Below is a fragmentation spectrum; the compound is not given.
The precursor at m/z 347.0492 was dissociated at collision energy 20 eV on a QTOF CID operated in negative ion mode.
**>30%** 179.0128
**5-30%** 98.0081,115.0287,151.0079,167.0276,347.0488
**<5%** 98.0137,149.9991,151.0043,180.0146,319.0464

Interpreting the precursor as [M-H]- gives M = 347.0492 + 1.0073, i.e. 348.0565 Da.
Accurate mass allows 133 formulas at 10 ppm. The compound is C14H13ClN6OS (+1.3 ppm, 11 rings plus double bonds).
Subformula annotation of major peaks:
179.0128 C7H4ClN4-, loss of C7H8N2OS
167.0276 C9H8ClO-, loss of C5H4N6S
98.0081 C4H4NS-, loss of C10H8ClN5O
Fragments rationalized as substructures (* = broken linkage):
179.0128 *c1ccc(-n2cnnn2)cc1Cl
98.0081 *c1ncc(C)s1
The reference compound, Cc1cnc(C(C)NC(=O)c2ccc(-n3cnnn3)cc2Cl)s1, has the formula C14H13ClN6OS.
